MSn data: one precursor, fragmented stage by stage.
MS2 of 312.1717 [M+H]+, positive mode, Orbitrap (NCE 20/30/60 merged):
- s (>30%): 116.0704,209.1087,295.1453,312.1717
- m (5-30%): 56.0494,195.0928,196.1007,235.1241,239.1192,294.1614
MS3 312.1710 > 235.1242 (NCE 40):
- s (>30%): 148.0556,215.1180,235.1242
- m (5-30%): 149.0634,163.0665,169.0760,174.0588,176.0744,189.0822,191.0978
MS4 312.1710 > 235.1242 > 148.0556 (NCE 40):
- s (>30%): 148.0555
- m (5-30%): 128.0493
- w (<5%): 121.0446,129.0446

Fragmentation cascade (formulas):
C15H23FN3O3+ -(C2H7NO2)-> C13H16FN2O+ -(C4H9NO)-> C9H7FN+
Formula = C15H22FN3O3
Smiles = Fc1cc(N(CC(O)CN)C(C)=O)ccc1N1CCOCC1
Name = BL6BV7F8EG
